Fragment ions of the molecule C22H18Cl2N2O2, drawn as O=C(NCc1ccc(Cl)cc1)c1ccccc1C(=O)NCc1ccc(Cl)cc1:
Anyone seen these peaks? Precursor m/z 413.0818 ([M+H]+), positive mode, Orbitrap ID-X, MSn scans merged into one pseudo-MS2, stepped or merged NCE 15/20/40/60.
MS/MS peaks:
63.0228	7
72.9838	4
89.0385	17	C7H5+
90.0463	7	C7H6+
98.9995	9
125.0150	100	C7H6Cl+
272.0471	37	C15H11ClNO2+
